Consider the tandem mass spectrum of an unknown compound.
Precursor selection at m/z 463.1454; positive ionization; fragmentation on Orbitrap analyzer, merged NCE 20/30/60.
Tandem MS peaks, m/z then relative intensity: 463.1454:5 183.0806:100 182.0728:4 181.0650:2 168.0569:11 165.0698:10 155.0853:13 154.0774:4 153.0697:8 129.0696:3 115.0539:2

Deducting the [M+H]+ adduct from the precursor gives 463.1454 - 1.0073 = 462.1381 Da.
163 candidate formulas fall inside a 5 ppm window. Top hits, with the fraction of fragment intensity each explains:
C21H20F6N2O3 +0.7 ppm, 100%
C26H24Cl2N4 +0.7 ppm, 100%
C30H23O3P -0.8 ppm, 100%
C31H23ClO2 -1.2 ppm, 100%
C21H20F6N2O3 and C26H24Cl2N4 explain the fragments about equally well. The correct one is C21H20F6N2O3 (+0.7 ppm, RDBE 10).
What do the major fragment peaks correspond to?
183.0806 C13H11O+, loss of C8H10F6N2O2
168.0569 C12H8O+, loss of C9H13F6N2O2
165.0698 C13H9+, loss of C8H12F6N2O3
155.0853 C12H11+, loss of C9H10F6N2O3
153.0697 C12H9+, loss of C9H12F6N2O3
Cleaved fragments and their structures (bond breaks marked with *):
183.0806 *Cc1cccc(Oc2ccccc2)c1
168.0569 *c1cccc(Oc2ccccc2)c1
What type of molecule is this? Diphenylethers
The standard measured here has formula C21H20F6N2O3 and structure O=C(OC(C(F)(F)F)C(F)(F)F)N1CCN(Cc2cccc(Oc3ccccc3)c2)CC1.
